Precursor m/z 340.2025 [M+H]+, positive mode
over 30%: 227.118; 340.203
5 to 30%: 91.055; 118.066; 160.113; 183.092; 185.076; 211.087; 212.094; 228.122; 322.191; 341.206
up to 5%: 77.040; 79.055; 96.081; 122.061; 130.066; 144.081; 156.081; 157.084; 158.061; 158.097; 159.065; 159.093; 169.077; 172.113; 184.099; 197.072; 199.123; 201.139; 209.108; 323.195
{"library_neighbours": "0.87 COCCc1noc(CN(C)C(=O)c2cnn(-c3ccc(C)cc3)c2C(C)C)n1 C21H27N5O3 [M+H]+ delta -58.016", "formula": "C20H25N3O2", "fragments": "322.191 C20H24N3O+, 227.118 C14H15N2O+, 211.087 C13H11N2O+", "rdbe": "10", "smiles": "Cc1ccc(-n2ncc(C(=O)N3CC(O)C4(CC4)C3)c2C(C)C)cc1", "instrument": "Bruker timsTOF Pro 2", "collision_energy": "20/40/60 eV combined", "ccs": "187.9"}
